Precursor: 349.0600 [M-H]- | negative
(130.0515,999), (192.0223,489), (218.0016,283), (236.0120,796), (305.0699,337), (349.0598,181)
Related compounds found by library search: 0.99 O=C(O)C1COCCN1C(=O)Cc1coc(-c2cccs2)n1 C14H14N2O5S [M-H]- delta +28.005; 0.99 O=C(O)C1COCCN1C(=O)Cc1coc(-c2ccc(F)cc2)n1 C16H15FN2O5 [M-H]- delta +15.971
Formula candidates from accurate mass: C16H21Cl2FOS (-0.4 ppm), C16H15ClN2O5 (+0.9 ppm), C10H17ClF2N2O7 (-5.6 ppm); 128 CHNOPSFCl formulas within 10 ppm
So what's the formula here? C16H15ClN2O5
Detected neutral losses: CO2 (carbon dioxide) to 305.0699
What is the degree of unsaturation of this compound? 10
Give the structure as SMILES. O=C(O)C1COCCN1C(=O)Cc1coc(-c2ccc(Cl)cc2)n1
Instrument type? Bruker timsTOF Pro 2
Which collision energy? 20 eV
CCS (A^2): 187.3
